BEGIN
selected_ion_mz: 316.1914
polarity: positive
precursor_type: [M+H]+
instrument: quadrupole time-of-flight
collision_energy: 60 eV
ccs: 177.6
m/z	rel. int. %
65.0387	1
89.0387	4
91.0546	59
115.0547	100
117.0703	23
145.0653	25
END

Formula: C19H25NO3
Precursor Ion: C19H26NO3+
Smiles: C1CC1c1cccc(C(=O)N2CCCC(C(C)(C)C(=O)O)C2)c1
